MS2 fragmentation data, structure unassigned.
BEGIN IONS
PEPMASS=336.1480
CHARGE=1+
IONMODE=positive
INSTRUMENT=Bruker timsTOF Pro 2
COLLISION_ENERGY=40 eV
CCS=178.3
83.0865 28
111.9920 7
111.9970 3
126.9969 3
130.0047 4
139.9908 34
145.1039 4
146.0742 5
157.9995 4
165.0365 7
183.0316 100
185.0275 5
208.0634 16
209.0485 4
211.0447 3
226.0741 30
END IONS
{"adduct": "[M+H]+", "formula": "C17H22ClN3O2", "groups": "amide; pyridine; piperazine; aryl chloride", "smiles": "O=C(c1ccc(Cl)cn1)N1CCN(C(=O)C2CCCCC2)CC1"}
